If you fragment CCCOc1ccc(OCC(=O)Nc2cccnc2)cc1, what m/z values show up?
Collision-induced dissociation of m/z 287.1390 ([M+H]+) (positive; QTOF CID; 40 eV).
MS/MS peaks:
mz,intensity
135.0560,100
121.0406,4
110.0368,5
107.0611,9
94.0535,18
93.0583,4
